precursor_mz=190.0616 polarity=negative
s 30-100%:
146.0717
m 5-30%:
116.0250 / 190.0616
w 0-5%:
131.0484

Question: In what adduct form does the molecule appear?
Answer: [M-H]-
Question: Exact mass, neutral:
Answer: 191.0695
Question: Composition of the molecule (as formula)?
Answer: C9H9N3O2
Question: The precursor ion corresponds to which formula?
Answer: C9H8N3O2-
Question: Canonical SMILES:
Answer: Cc1cc(C(=O)O)c2cnn(C)c2n1
Question: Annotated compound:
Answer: 1,6-dimethyl-1H-pyrazolo[3,4-b]pyridine-4-carboxylic acid
Question: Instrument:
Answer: Orbitrap ID-X
Question: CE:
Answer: NCE 15/20/60 merged
